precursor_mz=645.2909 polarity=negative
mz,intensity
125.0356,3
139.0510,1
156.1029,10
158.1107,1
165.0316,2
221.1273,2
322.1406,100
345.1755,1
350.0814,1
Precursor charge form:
[2M-H]-
Molecule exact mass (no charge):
323.1481
Give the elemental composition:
C15H21N3O5
Major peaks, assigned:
322.1406 C15H20N3O5-; 156.1029 C8H14NO2-
Substructure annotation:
carboxylic acid; amide; piperidine; pyrimidine
SMILES:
Cn1c(=O)ccn(CC(=O)N2CCCC(CCC(=O)O)C2)c1=O
Which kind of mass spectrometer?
Bruker timsTOF Pro 2
CE:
20/40/60 eV combined
Collision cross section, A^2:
245.3
